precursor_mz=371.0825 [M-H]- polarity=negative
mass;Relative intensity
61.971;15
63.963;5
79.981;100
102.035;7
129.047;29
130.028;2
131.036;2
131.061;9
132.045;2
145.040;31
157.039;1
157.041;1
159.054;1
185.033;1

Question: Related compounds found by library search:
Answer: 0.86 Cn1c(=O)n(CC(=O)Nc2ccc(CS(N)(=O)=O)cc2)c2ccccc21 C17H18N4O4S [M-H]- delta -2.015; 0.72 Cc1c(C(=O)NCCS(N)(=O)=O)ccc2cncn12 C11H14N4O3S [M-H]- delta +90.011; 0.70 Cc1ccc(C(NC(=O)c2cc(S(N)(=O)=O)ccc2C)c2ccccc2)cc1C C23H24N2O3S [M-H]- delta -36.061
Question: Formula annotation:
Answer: C17H16N4O4S
Question: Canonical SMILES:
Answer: NS(=O)(=O)Cc1ccc(NC(=O)Cn2ncc(=O)c3ccccc32)cc1
Question: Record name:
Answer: 2-(4-oxo-1,4-dihydrocinnolin-1-yl)-N-[4-(sulfamoylmethyl)phenyl]acetamide
Question: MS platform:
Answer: Bruker timsTOF Pro 2
Question: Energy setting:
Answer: 40 eV
Question: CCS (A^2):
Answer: 191.0
